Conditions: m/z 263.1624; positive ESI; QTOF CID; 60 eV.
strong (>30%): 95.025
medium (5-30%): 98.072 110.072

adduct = [M+H]+
candidate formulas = C12H18N6O (+3.5 ppm), C11H23ClN4O (-3.5 ppm), C11H22N2O5 (+8.6 ppm); 12 CHNOPSFCl formulas within 10 ppm
formula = C12H18N6O
groups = amide; pyrazole
smiles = Cc1nnc(CNC(=O)c2ccnn2C(C)C)n1C
name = N-[(4,5-dimethyl-4H-1,2,4-triazol-3-yl)methyl]-1-(propan-2-yl)-1H-pyrazole-5-carboxamide
